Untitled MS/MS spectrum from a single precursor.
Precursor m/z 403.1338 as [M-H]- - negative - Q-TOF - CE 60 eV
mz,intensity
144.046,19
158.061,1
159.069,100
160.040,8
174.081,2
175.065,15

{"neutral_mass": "404.1406", "fragments": "159.069 C10H9NO-, 144.046 C9H6NO-", "formula": "C20H24N2O5S", "groups": "lactam, sulfonamide, benzene ring, morpholine, furan", "smiles": "C1(c2ccc(CC)o2)COCCN1S(=O)(=O)c1ccc2c(c1)C(C)(C)C(=O)N2"}
